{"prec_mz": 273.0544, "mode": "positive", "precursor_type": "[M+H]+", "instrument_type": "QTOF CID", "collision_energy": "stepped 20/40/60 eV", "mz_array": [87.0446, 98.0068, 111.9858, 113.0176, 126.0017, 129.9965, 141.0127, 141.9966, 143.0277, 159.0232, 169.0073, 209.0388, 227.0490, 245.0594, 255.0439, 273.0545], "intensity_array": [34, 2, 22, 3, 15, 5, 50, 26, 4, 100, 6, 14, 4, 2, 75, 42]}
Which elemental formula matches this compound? C10H12N2O5S. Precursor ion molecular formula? C10H13N2O5S+. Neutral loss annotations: H2O (water) to 255.0439. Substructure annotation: carboxylic acid; amide; thiazole. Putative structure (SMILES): O=C(O)c1csc(CNC(=O)C2COCCO2)n1.
